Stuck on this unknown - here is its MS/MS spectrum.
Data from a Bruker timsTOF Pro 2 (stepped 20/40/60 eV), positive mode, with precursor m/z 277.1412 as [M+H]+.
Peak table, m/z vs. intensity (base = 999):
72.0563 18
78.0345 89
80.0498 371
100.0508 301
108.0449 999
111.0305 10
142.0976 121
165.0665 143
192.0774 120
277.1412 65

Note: [M+H]+ assumed; M = 277.1412 - 1.0073 = 276.1339 Da.
20 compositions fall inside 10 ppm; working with C12H16N6O2 (+1.6 ppm; RDBE 8).
Formulas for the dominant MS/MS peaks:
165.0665 C8H9N2O2+, loss of C4H8N4
108.0449 C6H6NO+, loss of C6H11N5O
80.0498 C5H6N+, loss of C7H11N5O2
78.0345 C5H4N+, loss of C7H13N5O2
Fragment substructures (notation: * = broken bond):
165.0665 *CC(=O)NCc1cccnc1O*
108.0449 *Cc1cccnc1O*
80.0498 *c1cccnc1*
78.0345 *c1cccnc1*
Our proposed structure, CC(C)Oc1ncccc1CNC(=O)Cn1cnnn1, matches the formula C12H16N6O2.
